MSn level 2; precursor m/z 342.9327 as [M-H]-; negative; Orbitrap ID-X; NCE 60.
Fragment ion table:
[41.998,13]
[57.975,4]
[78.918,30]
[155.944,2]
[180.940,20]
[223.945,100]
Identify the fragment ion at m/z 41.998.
CNO-
Anyone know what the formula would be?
C10H9BrN4OS2
Notes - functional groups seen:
amide; thioether; pyridine; aryl bromide
Translate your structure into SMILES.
CCSc1nnc(NC(=O)c2cncc(Br)c2)s1
Any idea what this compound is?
5-bromo-N-[5-(ethylsulfanyl)-1,3,4-thiadiazol-2-yl]nicotinamide
